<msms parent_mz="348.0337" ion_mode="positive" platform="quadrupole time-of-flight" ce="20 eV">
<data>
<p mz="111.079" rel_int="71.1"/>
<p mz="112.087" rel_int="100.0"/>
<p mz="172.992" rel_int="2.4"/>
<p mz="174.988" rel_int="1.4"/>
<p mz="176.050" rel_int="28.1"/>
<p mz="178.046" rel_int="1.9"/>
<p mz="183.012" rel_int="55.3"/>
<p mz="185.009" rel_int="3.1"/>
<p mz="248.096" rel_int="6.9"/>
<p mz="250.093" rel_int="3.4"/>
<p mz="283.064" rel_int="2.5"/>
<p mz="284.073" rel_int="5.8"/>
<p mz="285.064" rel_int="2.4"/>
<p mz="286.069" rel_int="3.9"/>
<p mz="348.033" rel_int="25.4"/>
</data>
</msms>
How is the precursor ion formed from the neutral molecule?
[M+H]+
Neutral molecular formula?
C13H15Cl2N3O2S
Can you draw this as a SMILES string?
Cc1nnc(CS(=O)(=O)C(C)c2ccc(Cl)c(Cl)c2)n1C
